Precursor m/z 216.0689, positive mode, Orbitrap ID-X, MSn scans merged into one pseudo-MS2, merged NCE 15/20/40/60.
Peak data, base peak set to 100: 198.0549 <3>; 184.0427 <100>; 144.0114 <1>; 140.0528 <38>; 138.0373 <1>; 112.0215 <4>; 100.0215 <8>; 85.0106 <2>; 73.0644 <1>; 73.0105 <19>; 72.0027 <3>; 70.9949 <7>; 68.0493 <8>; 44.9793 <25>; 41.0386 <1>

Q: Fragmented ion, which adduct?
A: [M+H]+
Q: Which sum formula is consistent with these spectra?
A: C9H13NO3S
Q: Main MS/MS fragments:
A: 184.0427 C8H10NO2S+, 140.0528 C7H10NS+, 100.0215 C4H6NS+
Q: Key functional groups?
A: carboxylic acid, methoxy, thiazole
Q: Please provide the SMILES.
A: COC(C)(C)c1nc(C)c(C(=O)O)s1
Q: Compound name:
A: 2-(2-methoxypropan-2-yl)-4-methyl-1,3-thiazole-5-carboxylic acid
